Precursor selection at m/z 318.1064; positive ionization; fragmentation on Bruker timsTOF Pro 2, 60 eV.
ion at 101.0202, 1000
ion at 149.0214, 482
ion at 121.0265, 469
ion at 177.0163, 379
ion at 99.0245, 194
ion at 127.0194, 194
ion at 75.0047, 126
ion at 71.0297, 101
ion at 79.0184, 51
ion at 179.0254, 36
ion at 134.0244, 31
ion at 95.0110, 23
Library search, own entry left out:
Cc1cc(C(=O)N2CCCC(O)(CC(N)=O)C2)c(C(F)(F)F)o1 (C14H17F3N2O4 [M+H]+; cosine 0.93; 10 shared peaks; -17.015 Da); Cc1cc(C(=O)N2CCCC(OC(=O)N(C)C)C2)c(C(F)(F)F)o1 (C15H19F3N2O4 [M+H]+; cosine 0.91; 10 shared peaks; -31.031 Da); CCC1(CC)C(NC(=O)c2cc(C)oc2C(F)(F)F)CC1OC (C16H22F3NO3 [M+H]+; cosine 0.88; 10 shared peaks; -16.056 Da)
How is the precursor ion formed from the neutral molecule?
[M+H]+
Composition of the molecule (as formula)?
C13H14F3N3O3
What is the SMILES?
CC(=O)NC(C)(C)c1noc(-c2cc(C)oc2C(F)(F)F)n1
